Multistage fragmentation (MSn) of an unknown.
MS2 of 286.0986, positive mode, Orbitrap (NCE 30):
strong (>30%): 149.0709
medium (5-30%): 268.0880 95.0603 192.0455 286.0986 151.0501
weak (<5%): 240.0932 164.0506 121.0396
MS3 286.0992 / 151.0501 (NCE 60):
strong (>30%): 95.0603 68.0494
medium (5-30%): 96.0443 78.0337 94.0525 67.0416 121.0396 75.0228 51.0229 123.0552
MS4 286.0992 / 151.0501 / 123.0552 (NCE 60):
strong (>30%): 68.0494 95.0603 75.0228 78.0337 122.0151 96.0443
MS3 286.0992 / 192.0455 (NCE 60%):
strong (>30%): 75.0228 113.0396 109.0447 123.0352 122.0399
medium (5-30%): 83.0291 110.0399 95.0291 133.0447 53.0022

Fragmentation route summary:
C15H13FN3O2+, minus C8H6FN gives C7H7N2O2+, minus CO gives C6H7N2O+
C15H13FN3O2+, minus C5H6N2 gives C10H7FNO2+
ADDUCT: [M+H]+
FORMULA: C15H12FN3O2
SMILES: O=C(Nc1cccnc1)C1CC(c2ccc(F)cc2)=NO1
